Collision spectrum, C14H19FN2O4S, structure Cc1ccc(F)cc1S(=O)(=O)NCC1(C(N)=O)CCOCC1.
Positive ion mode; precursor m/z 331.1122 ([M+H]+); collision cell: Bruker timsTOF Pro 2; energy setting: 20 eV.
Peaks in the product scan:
[97.0658,0.094] C6H9O+, [113.0836,0.052] C6H11NO+, [173.0075,0.037] C7H6FO2S+, [202.0335,0.074] C8H9FNO2S+, [256.0805,1.000] C12H15FNO2S+, [286.0917,0.321] C13H17FNO3S+, [314.0854,0.205] C14H17FNO4S+
CCS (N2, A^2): 173.4
